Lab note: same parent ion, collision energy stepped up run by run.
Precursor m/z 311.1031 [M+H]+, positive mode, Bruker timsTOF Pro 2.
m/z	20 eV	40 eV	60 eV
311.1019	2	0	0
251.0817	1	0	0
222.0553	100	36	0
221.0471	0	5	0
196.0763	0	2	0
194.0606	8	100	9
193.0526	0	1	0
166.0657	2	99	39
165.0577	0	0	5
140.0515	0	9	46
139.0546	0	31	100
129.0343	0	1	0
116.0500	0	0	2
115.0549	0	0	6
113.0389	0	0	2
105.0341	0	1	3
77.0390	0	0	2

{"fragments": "222.0553 C14H8NO2+, 194.0606 C13H8NO+, 166.0657 C12H8N+", "formula": "C17H14N2O4", "smiles": "COC(=O)CNC(=O)c1ccc2noc(-c3ccccc3)c2c1"}
